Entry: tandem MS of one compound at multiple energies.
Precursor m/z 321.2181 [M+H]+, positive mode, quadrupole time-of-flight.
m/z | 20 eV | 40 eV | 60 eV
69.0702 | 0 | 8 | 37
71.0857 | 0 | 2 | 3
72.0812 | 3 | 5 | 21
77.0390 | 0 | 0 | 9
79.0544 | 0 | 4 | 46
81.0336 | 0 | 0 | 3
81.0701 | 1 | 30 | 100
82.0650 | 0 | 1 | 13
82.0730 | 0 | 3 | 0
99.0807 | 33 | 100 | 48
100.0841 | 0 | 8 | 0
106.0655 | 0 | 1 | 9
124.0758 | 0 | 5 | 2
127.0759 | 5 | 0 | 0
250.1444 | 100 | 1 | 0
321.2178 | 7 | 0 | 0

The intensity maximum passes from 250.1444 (C14H20NO3+) at low energy to 81.0701 (C6H9+) at high energy.
1. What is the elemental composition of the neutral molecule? C18H28N2O3
2. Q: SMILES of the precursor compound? C(CNC(=O)C1(C)CCOCC1)(c1ccc(C)o1)N1CCCC1
